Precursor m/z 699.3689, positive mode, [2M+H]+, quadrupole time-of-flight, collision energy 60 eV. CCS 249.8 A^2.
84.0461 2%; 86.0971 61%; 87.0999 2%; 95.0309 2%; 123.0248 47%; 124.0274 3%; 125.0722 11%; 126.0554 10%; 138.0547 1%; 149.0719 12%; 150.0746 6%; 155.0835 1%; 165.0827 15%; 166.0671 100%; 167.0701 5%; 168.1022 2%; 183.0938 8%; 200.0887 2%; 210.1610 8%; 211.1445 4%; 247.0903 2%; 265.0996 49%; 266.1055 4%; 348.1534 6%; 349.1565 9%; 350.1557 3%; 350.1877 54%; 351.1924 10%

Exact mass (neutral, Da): 349.1802
What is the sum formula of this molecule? C18H24FN3O3
Interpreted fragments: 350.1877 C18H25FN3O3+, 211.1445 C11H19N2O2+, 165.0827 C9H10FN2+, 126.0554 C6H8NO2+, 86.0971 C5H12N+
SMILES: CC(C)CN1CC(C(=O)NCCNC(=O)c2ccccc2F)CC1=O
